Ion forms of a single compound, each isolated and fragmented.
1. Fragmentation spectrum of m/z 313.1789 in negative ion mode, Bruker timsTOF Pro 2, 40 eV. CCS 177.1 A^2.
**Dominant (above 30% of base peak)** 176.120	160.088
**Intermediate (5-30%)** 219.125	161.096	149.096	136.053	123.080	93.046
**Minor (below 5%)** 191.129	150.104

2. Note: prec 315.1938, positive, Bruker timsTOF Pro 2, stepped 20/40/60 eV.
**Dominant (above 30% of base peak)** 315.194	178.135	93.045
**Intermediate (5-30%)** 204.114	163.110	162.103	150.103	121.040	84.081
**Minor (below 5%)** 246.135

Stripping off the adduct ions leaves 314.1862 from 313.1789 as [M-H]-, 314.1865 from 315.1938 as [M+H]+.
Q: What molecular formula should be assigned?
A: C16H22N6O
Q: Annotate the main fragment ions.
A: from the [M+H]+ precursor, 178.135 C10H16N3+, 162.103 C9H12N3+, 121.040 C6H5N2O+, 93.045 C5H5N2+, 84.081 C5H10N+
Q: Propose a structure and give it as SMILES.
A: c1(C2CCCCN2C(=O)c2nccnc2C)n[nH]c(C(C)C)n1
